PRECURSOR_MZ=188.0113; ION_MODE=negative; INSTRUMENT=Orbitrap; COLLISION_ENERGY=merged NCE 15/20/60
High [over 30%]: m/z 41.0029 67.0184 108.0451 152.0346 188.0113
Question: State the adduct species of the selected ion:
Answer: [M-H]-
Question: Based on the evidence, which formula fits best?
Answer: C7H8ClNO3
Question: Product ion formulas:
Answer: 152.0346 C7H6NO3-; 108.0451 C6H6NO-; 67.0184 C4H3O-; 41.0029 C2HO-
Question: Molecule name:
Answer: 3-(5-chloro-3-methyl-1,2-oxazol-4-yl)propanoic acid
Question: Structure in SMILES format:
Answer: Cc1noc(Cl)c1CCC(=O)O
